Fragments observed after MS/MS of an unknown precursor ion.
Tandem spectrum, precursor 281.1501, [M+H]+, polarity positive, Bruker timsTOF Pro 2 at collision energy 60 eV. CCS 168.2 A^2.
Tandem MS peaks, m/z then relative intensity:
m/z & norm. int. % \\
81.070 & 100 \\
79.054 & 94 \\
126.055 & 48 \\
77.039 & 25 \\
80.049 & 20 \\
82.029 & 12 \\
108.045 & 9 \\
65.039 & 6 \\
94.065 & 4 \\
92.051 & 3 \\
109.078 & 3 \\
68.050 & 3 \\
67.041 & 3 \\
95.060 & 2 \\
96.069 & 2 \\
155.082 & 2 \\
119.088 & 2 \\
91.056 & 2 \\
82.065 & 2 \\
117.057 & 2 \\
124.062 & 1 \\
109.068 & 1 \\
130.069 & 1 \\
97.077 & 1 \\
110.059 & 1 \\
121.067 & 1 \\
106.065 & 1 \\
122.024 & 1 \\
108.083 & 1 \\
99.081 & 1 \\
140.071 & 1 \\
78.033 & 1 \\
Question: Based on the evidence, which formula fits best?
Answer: C14H20N2O4
Question: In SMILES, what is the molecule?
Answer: CC1(C)CCC(C(=O)N2CC(c3cc(CO)on3)C2)O1
